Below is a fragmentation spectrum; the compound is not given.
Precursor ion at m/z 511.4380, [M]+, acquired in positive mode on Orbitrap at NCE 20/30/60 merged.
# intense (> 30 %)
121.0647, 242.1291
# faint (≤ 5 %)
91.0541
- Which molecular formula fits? C32H55N4O+
- Give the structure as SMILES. C(C[N+](C)(C)CCCCCCCCCCCCCCCC)N(Cc1ccc(OC)cc1)c1ncccn1
- Name: thonzonium
